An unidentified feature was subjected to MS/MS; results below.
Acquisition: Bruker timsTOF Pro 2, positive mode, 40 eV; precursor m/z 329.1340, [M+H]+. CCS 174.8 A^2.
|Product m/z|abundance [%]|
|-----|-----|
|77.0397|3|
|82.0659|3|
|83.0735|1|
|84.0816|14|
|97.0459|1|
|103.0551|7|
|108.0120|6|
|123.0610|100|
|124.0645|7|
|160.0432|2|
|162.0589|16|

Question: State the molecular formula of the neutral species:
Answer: C15H21FN2O3S
Question: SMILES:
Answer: Cc1ccc(CNC(=O)C2CCN(S(C)(=O)=O)CC2)cc1F
